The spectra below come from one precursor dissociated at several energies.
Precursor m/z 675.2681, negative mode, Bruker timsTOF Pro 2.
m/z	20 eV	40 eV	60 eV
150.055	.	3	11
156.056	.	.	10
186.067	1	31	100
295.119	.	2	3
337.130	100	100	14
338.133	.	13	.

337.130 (C18H17N4O3-) dominates at low energy and 186.067 (C10H8N3O-) at high energy.
How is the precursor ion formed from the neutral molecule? [2M-H]-
Key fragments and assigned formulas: 337.130 C18H17N4O3-, 186.067 C10H8N3O-, 150.055 C8H8NO2-
Based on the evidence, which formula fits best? C18H18N4O3
Annotation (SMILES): CC(=O)Nc1cccc(OCCNC(=O)c2ccc3[nH]cnc3c2)c1
